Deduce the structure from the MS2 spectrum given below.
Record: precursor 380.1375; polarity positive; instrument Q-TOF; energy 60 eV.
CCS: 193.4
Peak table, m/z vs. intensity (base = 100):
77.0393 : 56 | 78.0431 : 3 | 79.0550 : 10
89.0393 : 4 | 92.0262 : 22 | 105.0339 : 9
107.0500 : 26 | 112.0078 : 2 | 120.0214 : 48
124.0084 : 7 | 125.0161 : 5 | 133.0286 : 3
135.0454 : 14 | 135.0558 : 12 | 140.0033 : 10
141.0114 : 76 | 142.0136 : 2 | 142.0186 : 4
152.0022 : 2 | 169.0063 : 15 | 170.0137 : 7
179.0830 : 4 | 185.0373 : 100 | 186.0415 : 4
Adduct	[M+H]+
Formula	C18H22ClN3O4
Smiles	COc1cc(CNC(=O)c2n[nH]c3c2CC(C)OC3C)cc(Cl)c1OC
